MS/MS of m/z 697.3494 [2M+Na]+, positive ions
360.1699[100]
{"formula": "C20H23N3O2", "instrument": "Bruker timsTOF Pro 2", "collision_energy": "20 eV", "ccs": "260.9"}
